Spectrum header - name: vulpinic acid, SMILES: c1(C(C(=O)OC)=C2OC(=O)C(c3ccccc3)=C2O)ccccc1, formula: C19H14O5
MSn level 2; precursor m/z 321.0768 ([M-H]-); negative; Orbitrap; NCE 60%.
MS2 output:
TALL (over 30%): m/z 117.034 [C8H5O-]; 190.078 [C15H10-]; 234.067 [C16H10O2-]; 101.039 [C8H5-]
MEDIUM (5 to 30%): m/z 249.091 [C17H13O2-]; 189.070 [C15H9-]; 93.034; 221.059; 219.080 [C16H11O-]
SHORT (up to 5%): m/z 217.065 [C16H9O-]
